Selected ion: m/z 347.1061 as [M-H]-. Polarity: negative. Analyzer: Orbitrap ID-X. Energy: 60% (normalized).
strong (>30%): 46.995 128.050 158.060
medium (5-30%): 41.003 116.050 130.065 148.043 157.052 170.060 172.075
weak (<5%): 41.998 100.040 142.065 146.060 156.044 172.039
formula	C17H20N2O4S
fragments	158.060 C10H8NO-, 128.050 C9H6N-, 46.995 CH3S-
class	Organic acids and derivatives > Carboxylic acids and derivatives > Amino acids, peptides, and analogues
groups	carboxylic acid, amide, ketone, thioether, benzene ring, indole
name	EiM08-11071
smiles	CSCCC(NC(=O)Cn1cc(C(C)=O)c2ccccc21)C(=O)O
